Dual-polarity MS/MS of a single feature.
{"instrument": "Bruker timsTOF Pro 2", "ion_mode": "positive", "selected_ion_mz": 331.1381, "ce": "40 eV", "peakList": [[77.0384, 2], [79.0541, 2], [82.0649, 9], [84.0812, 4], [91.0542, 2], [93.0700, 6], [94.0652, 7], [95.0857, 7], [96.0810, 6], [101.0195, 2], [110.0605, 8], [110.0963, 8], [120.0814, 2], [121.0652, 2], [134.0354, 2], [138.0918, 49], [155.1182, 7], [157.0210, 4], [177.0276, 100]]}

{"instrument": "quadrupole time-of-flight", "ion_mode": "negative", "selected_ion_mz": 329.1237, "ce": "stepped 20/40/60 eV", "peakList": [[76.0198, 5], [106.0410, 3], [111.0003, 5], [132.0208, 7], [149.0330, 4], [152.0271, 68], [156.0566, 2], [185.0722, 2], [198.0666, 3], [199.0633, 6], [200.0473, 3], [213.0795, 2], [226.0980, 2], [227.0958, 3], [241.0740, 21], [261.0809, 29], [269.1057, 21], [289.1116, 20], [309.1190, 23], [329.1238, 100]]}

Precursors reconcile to 330.1308 from 331.1381 as [M+H]+, 330.1310 from 329.1237 as [M-H]-.
{"formula": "C14H17F3N4O2", "fragments": "from the [M-H]- precursor, 309.1190 C14H15F2N4O2-; 289.1116 C14H14FN4O2-; 269.1057 C14H13N4O2-; 261.0809 C12H10FN4O2-; 152.0271 C6H3FN3O-", "smiles": "C1CC(=O)NC2(CCC2)C1NC(=O)c1c(C(F)(F)F)n[nH]c1C"}
